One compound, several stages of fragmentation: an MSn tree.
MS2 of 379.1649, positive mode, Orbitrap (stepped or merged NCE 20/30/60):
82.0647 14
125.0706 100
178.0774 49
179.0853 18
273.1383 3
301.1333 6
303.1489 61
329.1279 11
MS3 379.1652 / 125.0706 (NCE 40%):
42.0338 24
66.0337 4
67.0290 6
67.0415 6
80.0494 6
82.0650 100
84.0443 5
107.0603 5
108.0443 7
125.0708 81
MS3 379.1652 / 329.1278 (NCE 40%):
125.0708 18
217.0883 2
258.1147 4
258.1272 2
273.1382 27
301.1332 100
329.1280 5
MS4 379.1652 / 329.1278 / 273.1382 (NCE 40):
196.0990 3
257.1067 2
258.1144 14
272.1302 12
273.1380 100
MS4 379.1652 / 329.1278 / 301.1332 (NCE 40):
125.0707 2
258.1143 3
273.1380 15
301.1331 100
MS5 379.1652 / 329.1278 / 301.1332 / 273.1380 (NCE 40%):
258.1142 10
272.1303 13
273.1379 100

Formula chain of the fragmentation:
C22H23N2O4+, minus C16H14O3 gives C6H9N2O+
C22H23N2O4+, minus CH6O2 gives C21H17N2O2+, minus C2O2 gives C19H17N2+
C22H23N2O4+, minus CH6O2 gives C21H17N2O2+, minus CO gives C20H17N2O+, minus CO gives C19H17N2+
Adduct: [M+H]+
Formula: C22H22N2O4
Class: Benzenoids > Benzene and substituted derivatives > Diphenylmethanes
Smiles: COC(c1ccccc1)(c1ccccc1)C(Oc1nc(C)cc(C)n1)C(=O)O
Name: Ambrisentan
